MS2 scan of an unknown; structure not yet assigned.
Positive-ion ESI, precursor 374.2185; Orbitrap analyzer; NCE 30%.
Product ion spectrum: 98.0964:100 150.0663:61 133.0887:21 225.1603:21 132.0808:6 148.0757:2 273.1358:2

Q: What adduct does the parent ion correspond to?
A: [M+H]+
Q: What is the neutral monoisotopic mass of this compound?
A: 373.2114
Q: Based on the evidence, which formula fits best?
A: C19H27N5O3
Q: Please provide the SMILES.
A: Cc1cn2nc(OCC3CCN(C(=O)NCC4CCCO4)CC3)ccc2n1
